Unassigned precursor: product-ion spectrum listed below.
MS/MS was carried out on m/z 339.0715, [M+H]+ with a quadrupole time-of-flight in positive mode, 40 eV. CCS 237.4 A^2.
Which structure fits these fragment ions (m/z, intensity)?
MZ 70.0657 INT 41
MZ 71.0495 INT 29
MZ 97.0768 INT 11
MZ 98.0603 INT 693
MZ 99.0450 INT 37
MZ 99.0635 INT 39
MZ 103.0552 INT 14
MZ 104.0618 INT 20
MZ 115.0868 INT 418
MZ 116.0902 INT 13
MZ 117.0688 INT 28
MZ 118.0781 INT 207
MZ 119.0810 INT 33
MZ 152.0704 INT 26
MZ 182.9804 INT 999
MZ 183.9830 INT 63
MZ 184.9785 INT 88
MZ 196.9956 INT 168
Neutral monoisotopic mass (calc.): 338.0630
Parent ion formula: C15H20BrN2O2+
Major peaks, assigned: 196.9956 C9H10Br+; 182.9804 C8H8Br+; 118.0781 C9H10+; 115.0868 C5H11N2O+; 98.0603 C5H8NO+; 70.0657 C4H8N+
What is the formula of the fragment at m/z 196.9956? C9H10Br+
How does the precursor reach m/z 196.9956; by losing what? C6H10N2O2
Deduce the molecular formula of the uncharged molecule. C15H19BrN2O2
Total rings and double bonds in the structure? 7
Functional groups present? amide, lactam, benzene ring, aryl bromide
Top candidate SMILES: Cc1cc(CCC(=O)NC2CCC(=O)NC2)ccc1Br
